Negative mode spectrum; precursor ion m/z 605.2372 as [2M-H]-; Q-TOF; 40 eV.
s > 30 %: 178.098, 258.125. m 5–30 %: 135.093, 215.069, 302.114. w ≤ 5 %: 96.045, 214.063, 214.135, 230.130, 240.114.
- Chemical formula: C15H17N3O4
- Propose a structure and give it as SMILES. OC(=O)c1ccc(CNC(=O)c2cnc(C)nc2C(C)C)o1
